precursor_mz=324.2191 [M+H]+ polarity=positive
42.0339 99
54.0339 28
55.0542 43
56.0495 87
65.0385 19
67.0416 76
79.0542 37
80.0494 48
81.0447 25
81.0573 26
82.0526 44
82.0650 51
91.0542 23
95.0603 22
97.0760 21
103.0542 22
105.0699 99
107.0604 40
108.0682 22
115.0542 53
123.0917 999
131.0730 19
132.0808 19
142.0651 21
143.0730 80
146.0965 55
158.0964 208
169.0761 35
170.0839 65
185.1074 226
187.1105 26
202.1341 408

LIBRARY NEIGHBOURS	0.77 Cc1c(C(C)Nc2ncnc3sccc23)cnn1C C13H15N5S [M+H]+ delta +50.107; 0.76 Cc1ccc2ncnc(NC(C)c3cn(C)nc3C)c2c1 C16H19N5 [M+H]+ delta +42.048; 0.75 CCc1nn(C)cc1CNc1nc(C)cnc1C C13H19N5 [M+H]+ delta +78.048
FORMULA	C19H25N5
SMILES	c1cc(C)c(-n2ncc(NC(C)c3cc(C)n(C)n3)c2C)cc1C
INSTRUMENT	Orbitrap ID-X, MSn scans merged into one pseudo-MS2
COLLISION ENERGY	stepped or merged NCE 15/20/30/40/60
